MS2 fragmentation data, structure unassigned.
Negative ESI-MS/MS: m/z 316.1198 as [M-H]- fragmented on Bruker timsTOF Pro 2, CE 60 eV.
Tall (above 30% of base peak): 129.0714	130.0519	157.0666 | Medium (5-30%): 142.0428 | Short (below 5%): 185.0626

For [M-H]- the neutral molecule weighs 316.1198 + 1.0073 = 317.1271.
Searched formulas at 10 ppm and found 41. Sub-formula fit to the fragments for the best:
C17H19NO5 +2.4 ppm, 100%
C11H20N5O4P +5.6 ppm, 100%
C10H16FN7O4 +7.2 ppm, 100%
Tie-break: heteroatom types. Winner C17H19NO5 (+2.4 ppm, RDBE 9); runner-up C11H20N5O4P needs more element kinds.
Observed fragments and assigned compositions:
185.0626 C12H9O2-, loss of C5H9NO3
157.0666 C11H9O-, loss of C6H9NO4
142.0428 C10H6O-, loss of C7H12NO4
130.0519 C5H8NO3-, loss of C12H10O2
129.0714 C10H9-, loss of C7H9NO5
Explained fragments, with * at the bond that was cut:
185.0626 *C(=O)Cc1coc2cc(C)c(C)cc12
157.0666 *Cc1coc2cc(C)c(C)cc12
130.0519 *N1CCOCC1C(=O)O
Everything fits Cc1cc2occ(CC(=O)N3CCOCC3C(=O)O)c2cc1C, a C17H19NO5 molecule.
Be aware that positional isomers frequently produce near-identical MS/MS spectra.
